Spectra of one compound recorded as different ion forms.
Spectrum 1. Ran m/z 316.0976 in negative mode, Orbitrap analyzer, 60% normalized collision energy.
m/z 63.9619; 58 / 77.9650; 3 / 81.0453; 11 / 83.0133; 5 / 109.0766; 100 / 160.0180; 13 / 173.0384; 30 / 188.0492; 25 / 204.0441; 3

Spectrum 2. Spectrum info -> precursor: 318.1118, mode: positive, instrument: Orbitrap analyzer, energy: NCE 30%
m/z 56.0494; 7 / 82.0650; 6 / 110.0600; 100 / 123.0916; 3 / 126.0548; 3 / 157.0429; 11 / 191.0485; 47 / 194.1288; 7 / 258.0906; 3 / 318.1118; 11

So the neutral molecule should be 317.1049 from 316.0976 as [M-H]-, 317.1045 from 318.1118 as [M+H]+.
Formula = C12H19N3O5S
Fragments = from the [M+H]+ precursor, 258.0906 C10H16N3O3S+; 157.0429 C6H9N2OS+; 110.0600 C6H8NO+; 82.0650 C5H8N+; 56.0494 C3H6N+
Smiles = CCn1cc(S(=O)(=O)N2CCOC(CC(=O)O)C2)nc1C
